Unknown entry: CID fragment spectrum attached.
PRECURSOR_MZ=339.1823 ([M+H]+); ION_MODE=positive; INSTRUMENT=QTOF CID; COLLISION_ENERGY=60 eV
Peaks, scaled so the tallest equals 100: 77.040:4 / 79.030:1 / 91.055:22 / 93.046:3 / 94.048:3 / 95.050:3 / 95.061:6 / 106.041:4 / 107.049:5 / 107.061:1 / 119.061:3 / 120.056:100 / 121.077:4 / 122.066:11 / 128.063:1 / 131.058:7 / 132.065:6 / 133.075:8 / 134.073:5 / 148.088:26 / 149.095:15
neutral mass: 338.1743
diagnostic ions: 91.055 = benzyl/tropylium, 77.040 = phenyl
formula: C19H22N4O2
smiles: C=CCOc1ccccc1CNC(=O)c1ccnc(N2CCCC2)n1
